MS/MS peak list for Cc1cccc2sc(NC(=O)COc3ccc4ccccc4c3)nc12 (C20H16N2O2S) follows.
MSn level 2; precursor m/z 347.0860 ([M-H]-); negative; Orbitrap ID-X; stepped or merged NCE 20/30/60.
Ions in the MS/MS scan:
143.0494 <100>  163.0326 <14>  164.0167 <11>  195.0320 <7>  277.0381 <4>  289.0796 <17>  319.0701 <6>  347.0858 <54>
